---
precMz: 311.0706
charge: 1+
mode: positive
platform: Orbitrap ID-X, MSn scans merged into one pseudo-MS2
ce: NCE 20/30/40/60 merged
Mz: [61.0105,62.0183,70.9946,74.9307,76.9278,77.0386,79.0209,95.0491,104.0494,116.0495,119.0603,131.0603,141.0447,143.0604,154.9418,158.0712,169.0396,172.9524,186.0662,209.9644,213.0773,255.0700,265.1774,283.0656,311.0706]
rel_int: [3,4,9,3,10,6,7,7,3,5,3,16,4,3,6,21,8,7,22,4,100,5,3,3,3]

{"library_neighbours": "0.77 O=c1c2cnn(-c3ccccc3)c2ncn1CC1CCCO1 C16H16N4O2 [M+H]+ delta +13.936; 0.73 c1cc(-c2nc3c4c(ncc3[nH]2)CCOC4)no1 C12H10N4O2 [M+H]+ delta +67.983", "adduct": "[M+H]+", "neutral_mass": "310.0637", "formula": "C14H10N6OS", "fragments": "213.0773 C11H9N4O+; 77.0386 C6H5+", "diagnostic_ions": "77.0386 = phenyl", "smiles": "O=c1c2cnn(-c3ccccc3)c2ncn1Cc1csnn1"}
